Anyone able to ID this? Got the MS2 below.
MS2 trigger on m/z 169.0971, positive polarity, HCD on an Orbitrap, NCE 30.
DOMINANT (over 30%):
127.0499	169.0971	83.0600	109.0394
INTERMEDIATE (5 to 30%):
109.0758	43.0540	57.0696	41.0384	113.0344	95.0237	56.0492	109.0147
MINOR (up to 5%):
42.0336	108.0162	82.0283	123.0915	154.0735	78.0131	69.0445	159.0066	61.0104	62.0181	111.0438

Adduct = [M+H]+
Formula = C8H12N2O2
Smiles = CC(C)c1nn(C)cc1C(=O)O
